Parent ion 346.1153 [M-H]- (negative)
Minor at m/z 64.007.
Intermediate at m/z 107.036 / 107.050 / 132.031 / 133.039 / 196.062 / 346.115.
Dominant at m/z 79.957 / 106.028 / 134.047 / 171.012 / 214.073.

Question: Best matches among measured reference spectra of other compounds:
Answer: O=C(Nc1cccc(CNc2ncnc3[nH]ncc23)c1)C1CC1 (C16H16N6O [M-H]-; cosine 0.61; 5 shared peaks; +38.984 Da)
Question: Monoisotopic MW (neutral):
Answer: 347.1230
Question: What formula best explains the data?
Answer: C15H17N5O5
Question: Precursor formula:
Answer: C15H16N5O5-
Question: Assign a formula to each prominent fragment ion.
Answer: 214.073 C10H8N5O-, 196.062 C10H6N5-, 134.047 C5H4N5-, 133.039 C5H3N5-, 132.031 C5H2N5-
Question: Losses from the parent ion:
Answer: C5H8O4 (an anhydropentose) to 214.073
Question: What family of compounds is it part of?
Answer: Purine nucleosides
Question: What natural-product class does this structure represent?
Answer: Alkaloids > Pseudoalkaloids
Question: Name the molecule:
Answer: Kinetin riboside
Question: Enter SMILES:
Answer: OCC1OC(n2cnc3c(NCc4ccco4)ncnc32)C(O)C1O
Question: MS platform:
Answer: Orbitrap ID-X, MSn scans merged into one pseudo-MS2
Question: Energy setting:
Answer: NCE 20/30/40/60 merged
